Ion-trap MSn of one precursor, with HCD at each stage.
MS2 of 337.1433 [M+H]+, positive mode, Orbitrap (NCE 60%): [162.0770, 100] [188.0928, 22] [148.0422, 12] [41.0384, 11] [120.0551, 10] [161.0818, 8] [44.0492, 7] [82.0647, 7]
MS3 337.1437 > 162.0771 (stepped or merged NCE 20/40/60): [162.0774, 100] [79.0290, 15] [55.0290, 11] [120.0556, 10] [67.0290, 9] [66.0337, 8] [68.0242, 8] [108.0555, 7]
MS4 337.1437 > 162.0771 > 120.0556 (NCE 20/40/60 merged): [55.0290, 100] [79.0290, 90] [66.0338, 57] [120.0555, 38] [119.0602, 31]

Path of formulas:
C14H21N6O2S+ -(C7H13NO2S)-> C7H8N5+ -(CH2N2)-> C6H6N3+
{"formula": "C14H20N6O2S", "smiles": "Cc1cc(N2CC(CN(C)S(=O)(=O)C3CC3)C2)n2ncnc2n1"}
